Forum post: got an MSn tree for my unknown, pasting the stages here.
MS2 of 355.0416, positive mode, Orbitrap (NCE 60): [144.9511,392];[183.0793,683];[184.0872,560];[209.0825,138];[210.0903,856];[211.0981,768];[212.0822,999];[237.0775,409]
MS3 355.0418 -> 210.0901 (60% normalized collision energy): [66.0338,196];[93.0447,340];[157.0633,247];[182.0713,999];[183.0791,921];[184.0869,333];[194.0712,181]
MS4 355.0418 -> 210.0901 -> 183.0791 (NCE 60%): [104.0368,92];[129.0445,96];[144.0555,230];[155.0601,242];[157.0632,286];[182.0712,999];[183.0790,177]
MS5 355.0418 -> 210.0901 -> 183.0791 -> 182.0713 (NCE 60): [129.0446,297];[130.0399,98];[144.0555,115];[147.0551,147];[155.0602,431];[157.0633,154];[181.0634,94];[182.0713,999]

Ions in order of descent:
C17H12ClN4OS+ -(C5H2ClOS)-> C12H10N4+ -(CHN)-> C11H9N3+ -(H)-> C11H8N3+
Adduct	[M+H]+
Formula	C17H11ClN4OS
Smiles	O=C(Nc1ccc(-c2nc3ccncc3[nH]2)cc1)c1csc(Cl)c1
